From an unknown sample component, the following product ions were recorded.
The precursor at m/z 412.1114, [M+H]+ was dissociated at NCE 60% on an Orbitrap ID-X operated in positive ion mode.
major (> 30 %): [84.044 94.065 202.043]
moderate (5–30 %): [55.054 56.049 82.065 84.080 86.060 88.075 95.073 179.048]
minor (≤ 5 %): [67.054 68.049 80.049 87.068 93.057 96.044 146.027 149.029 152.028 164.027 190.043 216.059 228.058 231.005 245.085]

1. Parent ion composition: C16H22N5O4S2+
2. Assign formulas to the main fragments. 202.043 C10H8N3S+, 95.073 C6H9N+, 94.065 C6H8N+, 86.060 C4H8NO+, 84.080 C5H10N+, 84.044 C4H6NO+, 82.065 C5H8N+, 56.049 C3H6N+
3. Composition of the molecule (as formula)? C16H21N5O4S2
4. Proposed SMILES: O=C(Nc1cccc2nsnc12)C1CCN(S(=O)(=O)N2CCOCC2)CC1
5. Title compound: N-(2,1,3-BENZOTHIADIAZOL-4-YL)-1-(MORPHOLINE-4-SULFONYL)PIPERIDINE-4-CARBOXAMIDE
